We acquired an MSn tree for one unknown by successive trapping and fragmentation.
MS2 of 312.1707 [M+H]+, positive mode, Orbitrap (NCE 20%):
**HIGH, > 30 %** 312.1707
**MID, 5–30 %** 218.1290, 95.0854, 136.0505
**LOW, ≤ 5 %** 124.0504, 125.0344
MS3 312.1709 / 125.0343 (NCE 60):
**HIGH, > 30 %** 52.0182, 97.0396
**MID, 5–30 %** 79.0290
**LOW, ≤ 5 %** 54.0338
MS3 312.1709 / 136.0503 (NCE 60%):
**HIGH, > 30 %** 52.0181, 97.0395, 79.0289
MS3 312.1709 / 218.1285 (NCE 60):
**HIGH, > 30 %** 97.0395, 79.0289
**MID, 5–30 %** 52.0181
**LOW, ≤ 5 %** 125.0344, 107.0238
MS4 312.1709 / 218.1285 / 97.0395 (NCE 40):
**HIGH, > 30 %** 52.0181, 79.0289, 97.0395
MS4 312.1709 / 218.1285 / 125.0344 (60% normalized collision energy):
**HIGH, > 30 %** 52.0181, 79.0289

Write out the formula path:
C18H22N3O2+, minus C12H16O gives C6H6N3O+
C18H22N3O2+, minus C6H6O gives C12H16N3O+
Molecular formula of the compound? C18H21N3O2
Predicted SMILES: O=C(c1cnccn1)N1CCC(CCOc2ccccc2)CC1
Proper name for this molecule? 2-[4-(2-PHENOXYETHYL)PIPERIDINE-1-CARBONYL]PYRAZINE
